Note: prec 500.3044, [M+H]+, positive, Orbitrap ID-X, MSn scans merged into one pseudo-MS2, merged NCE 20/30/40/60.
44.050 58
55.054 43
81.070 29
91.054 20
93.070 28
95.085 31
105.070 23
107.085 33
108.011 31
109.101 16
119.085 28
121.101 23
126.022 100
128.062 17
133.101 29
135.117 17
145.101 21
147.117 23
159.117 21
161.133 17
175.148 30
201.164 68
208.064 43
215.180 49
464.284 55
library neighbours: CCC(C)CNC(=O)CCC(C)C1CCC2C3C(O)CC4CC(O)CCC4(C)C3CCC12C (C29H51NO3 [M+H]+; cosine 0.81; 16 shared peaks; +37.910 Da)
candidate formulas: C26H45NO6S (+0.7 ppm), C27H47ClNO3P (-2.2 ppm), C21H47Cl2N7S (-3.9 ppm); 51 CHNOPSFCl formulas within 5 ppm
formula: C26H45NO6S
np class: Terpenoids > Steroids
smiles: C(=O)(CCC(C)C1CCC2C3C(O)CC4CC(O)CCC4(C)C3CCC12C)NCCS(=O)(=O)O
reported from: Homo sapiens
